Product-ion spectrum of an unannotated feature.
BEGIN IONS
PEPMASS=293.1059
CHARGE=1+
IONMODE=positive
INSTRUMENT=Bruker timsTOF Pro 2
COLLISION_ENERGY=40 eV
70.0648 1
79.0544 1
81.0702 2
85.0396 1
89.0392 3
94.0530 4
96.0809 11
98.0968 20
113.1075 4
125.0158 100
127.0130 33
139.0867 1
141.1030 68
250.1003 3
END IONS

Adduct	[M+H-NH3]+
Fragments	141.1030 C7H13N2O+, 125.0158 C7H6Cl+, 98.0968 C6H12N+
Diagnostic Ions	125.0158 = chlorobenzyl
Formula	C15H20ClN3O2
Name	({1-[2-(2-chlorophenyl)acetyl]piperidin-2-yl}methyl)urea
Smiles	NC(=O)NCC1CCCCN1C(=O)Cc1ccccc1Cl
